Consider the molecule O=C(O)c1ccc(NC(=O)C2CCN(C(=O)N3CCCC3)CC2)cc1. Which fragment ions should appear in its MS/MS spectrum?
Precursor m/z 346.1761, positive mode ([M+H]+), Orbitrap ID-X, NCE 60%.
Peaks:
55.018 <3%>
55.054 <100%>
56.013 <13%>
56.049 <9%>
65.039 <3%>
67.054 <16%>
69.033 <3%>
69.070 <8%>
70.065 <5%>
72.081 <3%>
84.081 <34%>
94.065 <9%>
98.060 <78%>
108.044 <3%>
110.060 <3%>
112.076 <23%>
120.044 <25%>
136.039 <17%>
164.034 <16%>
232.097 <6%>
